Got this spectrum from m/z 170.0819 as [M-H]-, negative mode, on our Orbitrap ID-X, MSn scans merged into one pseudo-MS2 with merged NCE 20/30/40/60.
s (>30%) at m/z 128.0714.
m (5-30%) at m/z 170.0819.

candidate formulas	C8H13NO3 (-2.1 ppm)
formula	C8H13NO3
fragments	128.0714 C6H10NO2-
neutral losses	C2H2O (ketene) to 128.0714
rdbe	3
class	Organic acids and derivatives > Carboxylic acids and derivatives
smiles	O=C(C)N1CCCCC1C(=O)O
name	1-acetylpiperidine-2-carboxylic acid
